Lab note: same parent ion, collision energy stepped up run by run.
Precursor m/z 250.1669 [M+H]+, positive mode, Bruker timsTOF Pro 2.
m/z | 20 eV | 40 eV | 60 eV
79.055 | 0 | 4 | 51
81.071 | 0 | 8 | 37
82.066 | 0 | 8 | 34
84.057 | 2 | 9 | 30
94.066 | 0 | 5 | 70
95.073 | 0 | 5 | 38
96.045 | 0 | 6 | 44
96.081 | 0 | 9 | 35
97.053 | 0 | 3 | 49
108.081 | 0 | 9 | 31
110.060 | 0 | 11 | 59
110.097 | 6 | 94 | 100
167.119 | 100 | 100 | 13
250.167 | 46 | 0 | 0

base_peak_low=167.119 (C9H15N2O+); base_peak_high=110.097 (C7H12N+)
Fragments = 167.119 C9H15N2O+, 110.097 C7H12N+, 110.060 C6H8NO+, 108.081 C7H10N+, 97.053 C3H5N4+, 96.081 C6H10N+, 96.045 C5H6NO+, 95.073 C6H9N+
Formula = C12H19N5O
Smiles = CN1CC2C(CCCN2Cc2cnnn2C)C1=O
